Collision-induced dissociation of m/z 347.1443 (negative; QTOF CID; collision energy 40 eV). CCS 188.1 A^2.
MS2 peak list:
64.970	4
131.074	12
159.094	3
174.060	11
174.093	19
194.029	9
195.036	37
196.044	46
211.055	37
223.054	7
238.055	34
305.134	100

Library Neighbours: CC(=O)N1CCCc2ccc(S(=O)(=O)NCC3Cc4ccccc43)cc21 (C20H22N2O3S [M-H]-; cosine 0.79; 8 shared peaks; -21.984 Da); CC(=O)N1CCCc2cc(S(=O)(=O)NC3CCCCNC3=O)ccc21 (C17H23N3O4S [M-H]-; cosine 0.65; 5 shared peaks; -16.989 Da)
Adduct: [M-H]-
Candidate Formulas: C26H20O (+0.5 ppm), C10H26ClFN6O2S (+1.5 ppm), C18H24N2O3S (+2.3 ppm), C9H25ClN6O6 (-2.4 ppm); 66 CHNOPSFCl formulas within 10 ppm
Formula: C18H24N2O3S
Fragments: 305.134 C16H21N2O2S-; 238.055 C11H12NO3S-; 196.044 C9H10NO2S-; 195.036 C9H9NO2S-; 194.029 C9H8NO2S-; 174.093 C11H12NO-; 174.060 C7H12NO2S-; 131.074 C9H9N-
Groups: amide, sulfonamide, benzene ring
Smiles: CC(=O)N1CCCc2ccc(S(=O)(=O)NCC3CC=CCC3)cc21
Name: 1-acetyl-N-[(cyclohex-3-en-1-yl)methyl]-1,2,3,4-tetrahydroquinoline-7-sulfonamide
